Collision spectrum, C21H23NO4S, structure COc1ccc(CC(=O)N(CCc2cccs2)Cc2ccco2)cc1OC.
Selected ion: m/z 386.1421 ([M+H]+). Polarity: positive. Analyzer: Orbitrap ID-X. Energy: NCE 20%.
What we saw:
pic 386.142 / 0.16 C21H24NO4S+
pic 328.062 / 0.10
pic 318.116 / 0.39 C17H20NO3S+
pic 208.097 / 0.65 C11H14NO3+
pic 151.075 / 0.13 C9H11O2+
pic 140.053 / 0.40 C7H10NS+
pic 111.026 / 0.27 C6H7S+
pic 81.033 / 1.00 C5H5O+
